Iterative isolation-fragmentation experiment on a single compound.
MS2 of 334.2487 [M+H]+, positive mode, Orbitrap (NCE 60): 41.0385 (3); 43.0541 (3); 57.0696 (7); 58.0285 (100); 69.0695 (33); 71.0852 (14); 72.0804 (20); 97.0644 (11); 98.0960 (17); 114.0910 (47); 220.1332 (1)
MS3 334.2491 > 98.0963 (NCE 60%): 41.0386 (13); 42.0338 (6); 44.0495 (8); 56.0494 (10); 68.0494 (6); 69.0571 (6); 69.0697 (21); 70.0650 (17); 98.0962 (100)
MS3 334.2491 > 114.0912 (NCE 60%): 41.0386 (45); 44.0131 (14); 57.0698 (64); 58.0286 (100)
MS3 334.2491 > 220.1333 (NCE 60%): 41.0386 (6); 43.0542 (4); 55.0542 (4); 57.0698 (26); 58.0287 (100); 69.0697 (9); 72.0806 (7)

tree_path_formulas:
C19H32N3O2+ -(C13H20N2O2)-> C6H12N+
C19H32N3O2+ -(C13H20N2O)-> C6H12NO+
C19H32N3O2+ -(C6H14N2)-> C13H18NO2+
Formula:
C19H31N3O2
Structure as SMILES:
C1CC(CNCc2ccc(OCC(=O)NC(C)(C)C)cc2)CCN1
